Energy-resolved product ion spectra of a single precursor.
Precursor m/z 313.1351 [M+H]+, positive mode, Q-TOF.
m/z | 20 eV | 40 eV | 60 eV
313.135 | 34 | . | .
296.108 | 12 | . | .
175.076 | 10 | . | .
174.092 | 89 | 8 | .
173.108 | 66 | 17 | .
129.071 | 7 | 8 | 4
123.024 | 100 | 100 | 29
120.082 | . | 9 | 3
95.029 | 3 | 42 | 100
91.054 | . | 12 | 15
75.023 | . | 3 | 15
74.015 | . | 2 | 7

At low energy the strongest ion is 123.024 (C7H4FO+), but at high energy 95.029 (C6H4F+) outgrows it.
fragments	296.108 C18H15FNO2+; 123.024 C7H4FO+; 95.029 C6H4F+; 91.054 C7H7+; 75.023 C6H3+
formula	C18H17FN2O2
smiles	O=C1CCC(NC(=O)c2cccc(F)c2)C(c2ccccc2)N1
name	rac-3-fluoro-N-[(2R,3S)-6-oxo-2-phenylpiperidin-3-yl]benzamide
